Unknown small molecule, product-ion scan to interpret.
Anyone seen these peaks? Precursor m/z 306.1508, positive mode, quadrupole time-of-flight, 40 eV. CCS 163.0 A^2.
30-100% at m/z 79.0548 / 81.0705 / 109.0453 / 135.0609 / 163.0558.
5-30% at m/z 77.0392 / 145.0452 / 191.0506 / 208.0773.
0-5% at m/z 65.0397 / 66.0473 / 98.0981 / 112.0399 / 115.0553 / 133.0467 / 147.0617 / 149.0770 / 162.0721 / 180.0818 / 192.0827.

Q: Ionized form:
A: [M+H]+
Q: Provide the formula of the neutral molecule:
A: C17H20FNO3
Q: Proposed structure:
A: C(CN1C(=O)CC(Cc2ccc(F)cc2)C1=O)C1CCCO1
